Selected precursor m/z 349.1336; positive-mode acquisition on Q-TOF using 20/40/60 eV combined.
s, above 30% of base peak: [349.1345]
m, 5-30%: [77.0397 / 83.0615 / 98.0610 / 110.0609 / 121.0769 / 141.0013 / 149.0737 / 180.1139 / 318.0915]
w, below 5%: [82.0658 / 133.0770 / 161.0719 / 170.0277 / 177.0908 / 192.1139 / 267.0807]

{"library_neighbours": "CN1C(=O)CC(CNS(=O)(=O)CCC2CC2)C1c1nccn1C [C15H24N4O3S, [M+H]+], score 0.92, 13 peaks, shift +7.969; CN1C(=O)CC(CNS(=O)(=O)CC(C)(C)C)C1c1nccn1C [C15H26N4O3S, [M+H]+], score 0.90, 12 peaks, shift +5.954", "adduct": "[M+H]+", "neutral_mass": "348.1256", "formula": "C16H20N4O3S", "fragments": "110.0609 C6H8NO+; 98.0610 C5H8NO+; 83.0615 C4H7N2+", "smiles": "C1(=O)CC(CNS(=O)(=O)c2ccccc2)C(c2nccn2C)N1C"}
